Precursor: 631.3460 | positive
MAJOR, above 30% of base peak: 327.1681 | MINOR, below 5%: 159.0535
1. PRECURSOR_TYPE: [2M+Na]+
2. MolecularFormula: C17H24N2O3
3. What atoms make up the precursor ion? C34H48N4NaO6+
4. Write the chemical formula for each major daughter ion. 327.1681 C17H24N2NaO3+; 159.0535 C7H8N2NaO+
5. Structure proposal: CCOC(=O)CC1(N(C)C(=O)c2ccccn2)CCCCC1
6. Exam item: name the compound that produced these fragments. ethyl 2-[1-(N-methylpyridine-2-amido)cyclohexyl]acetate
7. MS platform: Bruker timsTOF Pro 2
8. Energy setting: 20/40/60 eV combined
9. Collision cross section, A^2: 247.1
